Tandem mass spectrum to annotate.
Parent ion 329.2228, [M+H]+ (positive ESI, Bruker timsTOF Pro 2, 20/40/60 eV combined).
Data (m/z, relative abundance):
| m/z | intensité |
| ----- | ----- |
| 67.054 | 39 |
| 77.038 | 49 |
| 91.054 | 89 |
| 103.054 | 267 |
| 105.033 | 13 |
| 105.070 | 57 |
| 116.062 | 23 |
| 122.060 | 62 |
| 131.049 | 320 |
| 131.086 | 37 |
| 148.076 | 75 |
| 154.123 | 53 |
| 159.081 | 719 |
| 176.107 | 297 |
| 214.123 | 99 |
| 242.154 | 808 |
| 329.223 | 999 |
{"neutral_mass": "328.2151", "precursor_ion": "C20H29N2O2+", "fragments": "242.154 C16H20NO+, 214.123 C14H16NO+, 176.107 C11H14NO+, 159.081 C11H11O+, 148.076 C9H10NO+, 131.049 C9H7O+, 103.054 C8H7+, 91.054 C7H7+", "diagnostic_ions": "91.054 = benzyl/tropylium, 77.038 = phenyl", "formula": "C20H28N2O2", "rdbe": "8", "groups": "amide, alcohol, tertiary amine, benzene ring, pyrrolidine", "smiles": "O=C(NC1CCCC1N1CCC(O)C1)c1cccc(C2CCC2)c1"}
